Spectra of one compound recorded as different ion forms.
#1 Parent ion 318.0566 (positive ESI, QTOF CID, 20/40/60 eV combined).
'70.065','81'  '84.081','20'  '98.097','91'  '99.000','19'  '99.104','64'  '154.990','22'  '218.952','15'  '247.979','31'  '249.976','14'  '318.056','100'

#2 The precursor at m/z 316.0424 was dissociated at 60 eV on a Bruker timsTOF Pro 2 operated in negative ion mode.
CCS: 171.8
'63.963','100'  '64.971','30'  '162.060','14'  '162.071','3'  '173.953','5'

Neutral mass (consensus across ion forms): 317.0493 from 318.0566 as [M+H]+, 317.0497 from 316.0424 as [M-H]-
- Write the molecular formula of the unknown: C13H16ClNO4S
- What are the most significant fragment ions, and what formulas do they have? from the [M-H]- precursor, 162.060 C6H12NO2S-, 64.971 HO2S-, 63.963 O2S-
- Compound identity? 3-(azepane-1-sulfonyl)-4-chlorobenzoic acid
- SMILES: O=C(O)c1ccc(Cl)c(S(=O)(=O)N2CCCCCC2)c1
